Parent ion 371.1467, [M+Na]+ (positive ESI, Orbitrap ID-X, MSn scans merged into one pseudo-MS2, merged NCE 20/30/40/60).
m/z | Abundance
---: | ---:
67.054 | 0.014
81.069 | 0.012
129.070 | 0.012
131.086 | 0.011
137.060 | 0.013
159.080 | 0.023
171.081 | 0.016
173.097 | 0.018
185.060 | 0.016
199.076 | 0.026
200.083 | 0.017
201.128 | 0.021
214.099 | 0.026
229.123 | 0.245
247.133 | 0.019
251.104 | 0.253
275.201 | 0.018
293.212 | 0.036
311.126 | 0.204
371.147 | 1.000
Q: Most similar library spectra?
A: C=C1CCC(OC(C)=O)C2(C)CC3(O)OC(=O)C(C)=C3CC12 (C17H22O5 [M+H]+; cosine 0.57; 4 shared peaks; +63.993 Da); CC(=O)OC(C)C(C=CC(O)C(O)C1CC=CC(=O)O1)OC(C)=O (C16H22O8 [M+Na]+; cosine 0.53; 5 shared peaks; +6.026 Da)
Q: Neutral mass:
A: 348.1573
Q: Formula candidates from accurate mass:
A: C19H24O6 (+0.5 ppm), C14H27F3O4S (-2.1 ppm), C10H18F2N10O2 (-2.1 ppm), C11H27F2N4O2PS (+4.1 ppm); 34 CHNOPSFCl formulas within 5 ppm
Q: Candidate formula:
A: C19H24O6
Q: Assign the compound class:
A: Sesquiterpenoids
Q: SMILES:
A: CC(=O)OC1CCC(C)C2(C)C(OC(C)=O)c3c(C)coc3C(=O)C12
